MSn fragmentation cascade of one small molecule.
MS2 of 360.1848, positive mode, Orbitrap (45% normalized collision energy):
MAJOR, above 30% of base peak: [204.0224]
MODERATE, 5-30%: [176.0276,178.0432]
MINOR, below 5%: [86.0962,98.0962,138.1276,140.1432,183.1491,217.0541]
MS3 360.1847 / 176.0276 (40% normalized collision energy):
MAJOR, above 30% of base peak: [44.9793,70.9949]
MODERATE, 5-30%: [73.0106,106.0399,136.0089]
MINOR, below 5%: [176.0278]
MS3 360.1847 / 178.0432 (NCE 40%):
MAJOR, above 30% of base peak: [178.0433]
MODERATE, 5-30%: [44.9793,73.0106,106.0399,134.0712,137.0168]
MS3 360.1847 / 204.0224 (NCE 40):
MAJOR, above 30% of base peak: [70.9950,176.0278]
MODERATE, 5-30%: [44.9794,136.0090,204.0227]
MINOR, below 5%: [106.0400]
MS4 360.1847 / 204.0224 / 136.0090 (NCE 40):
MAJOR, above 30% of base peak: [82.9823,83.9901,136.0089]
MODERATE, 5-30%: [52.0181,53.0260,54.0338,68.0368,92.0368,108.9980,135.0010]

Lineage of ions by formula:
C18H26N5OS+, minus C10H20N2O gives C8H6N3S+
C18H26N5OS+, minus C10H18N2O gives C8H8N3S+
C18H26N5OS+, minus C9H20N2 gives C9H6N3OS+, minus C3H2NO gives C6H4N2S+
1. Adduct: [M+H]+
2. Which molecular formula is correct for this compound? C18H25N5OS
3. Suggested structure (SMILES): Cc1nc(-c2ncccn2)sc1C(=O)NCC1CCCN(C(C)C)C1
